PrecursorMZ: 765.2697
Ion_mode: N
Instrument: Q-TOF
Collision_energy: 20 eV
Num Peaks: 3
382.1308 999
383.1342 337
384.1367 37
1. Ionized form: [2M-H]-
2. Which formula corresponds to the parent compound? C22H17N5O2
3. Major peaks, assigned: 382.1308 C22H16N5O2-
